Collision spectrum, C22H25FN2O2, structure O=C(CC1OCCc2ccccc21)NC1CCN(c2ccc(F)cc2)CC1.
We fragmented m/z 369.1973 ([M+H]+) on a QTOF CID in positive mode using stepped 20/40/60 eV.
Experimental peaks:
- TALL: 133.0658 369.1979 [C22H26FN2O2+]
- MEDIUM: 105.0709 178.1037 [C11H13FN+]
- SHORT: 91.0553 115.0552 122.0409 [C7H5FN+] 124.0566 [C7H7FN+] 131.0863 150.0723 [C9H9FN+] 176.0879 [C11H11FN+] 221.1091 [C12H14FN2O+]
